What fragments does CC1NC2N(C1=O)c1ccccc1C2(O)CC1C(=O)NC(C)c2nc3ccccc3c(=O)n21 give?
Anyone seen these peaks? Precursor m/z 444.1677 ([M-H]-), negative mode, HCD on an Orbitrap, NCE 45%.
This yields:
145.040 35 C8H5N2O-
186.067 16 C10H8N3O-
188.082 37 C10H10N3O-
201.066 6 C11H9N2O2-
213.054 22 C11H7N3O2-
214.061 16 C11H8N3O2-
227.069 10 C12H9N3O2-
242.092 100 C13H12N3O2-
